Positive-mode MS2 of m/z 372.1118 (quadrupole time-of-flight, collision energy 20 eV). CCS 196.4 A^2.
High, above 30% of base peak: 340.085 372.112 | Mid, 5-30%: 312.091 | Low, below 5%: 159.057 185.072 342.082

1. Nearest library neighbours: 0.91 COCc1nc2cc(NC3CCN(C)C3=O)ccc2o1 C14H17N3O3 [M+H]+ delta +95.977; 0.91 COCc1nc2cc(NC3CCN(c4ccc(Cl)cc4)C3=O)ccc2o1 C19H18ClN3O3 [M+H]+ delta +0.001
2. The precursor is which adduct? [M+H]+
3. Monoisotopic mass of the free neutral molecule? 371.1037
4. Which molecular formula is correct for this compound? C19H18ClN3O3
5. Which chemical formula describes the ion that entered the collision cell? C19H19ClN3O3+
6. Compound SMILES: C1(Nc2ccc3oc(COC)nc3c2)CCN(c2cccc(Cl)c2)C1=O
7. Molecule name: 1-(3-chlorophenyl)-3-{[2-(methoxymethyl)-1,3-benzoxazol-5-yl]amino}pyrrolidin-2-one
